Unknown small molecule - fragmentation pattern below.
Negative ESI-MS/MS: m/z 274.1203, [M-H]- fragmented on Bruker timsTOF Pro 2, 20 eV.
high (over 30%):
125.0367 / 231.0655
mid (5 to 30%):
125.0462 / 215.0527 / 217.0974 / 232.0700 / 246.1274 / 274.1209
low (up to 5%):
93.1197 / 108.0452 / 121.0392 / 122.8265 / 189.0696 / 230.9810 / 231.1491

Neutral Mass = 275.1270
Precursor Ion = C14H16N3O3-
Fragments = 231.0655 C11H9N3O3-, 217.0974 C12H13N2O2-, 125.0367 C5H5N2O2-
Formula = C14H17N3O3
Rdbe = 8
Groups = amide, imide, pyridine
Smiles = CCCN(C(=O)c1ccncc1)C1CC(=O)N(C)C1=O
